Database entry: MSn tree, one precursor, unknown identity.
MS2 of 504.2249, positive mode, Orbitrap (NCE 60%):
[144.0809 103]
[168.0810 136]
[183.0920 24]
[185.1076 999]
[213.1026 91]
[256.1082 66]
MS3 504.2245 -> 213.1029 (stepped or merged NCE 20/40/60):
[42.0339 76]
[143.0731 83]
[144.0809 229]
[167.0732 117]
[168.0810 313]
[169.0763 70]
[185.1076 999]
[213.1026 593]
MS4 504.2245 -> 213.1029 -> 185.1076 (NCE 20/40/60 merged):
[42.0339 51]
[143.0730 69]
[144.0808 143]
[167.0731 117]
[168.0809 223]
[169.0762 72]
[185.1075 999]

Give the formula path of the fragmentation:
C27H30N5O5+ -(C14H17N3O4)-> C13H13N2O+ -(CO)-> C12H13N2+
Which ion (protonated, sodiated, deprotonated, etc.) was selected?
[M+H]+
Molecular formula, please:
C27H29N5O5
Molecule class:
Diazanaphthalenes / Benzodiazines
Predicted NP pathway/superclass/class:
Alkaloids > Anthranilic acid alkaloids > Quinazoline alkaloids
State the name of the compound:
Scequinadoline I
Enter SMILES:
C1(O)(CC2C(=O)NC(O)(C(C)C)c3nc4ccccc4c(=O)n32)c2ccccc2N2C(=O)C(C)(C)NC21
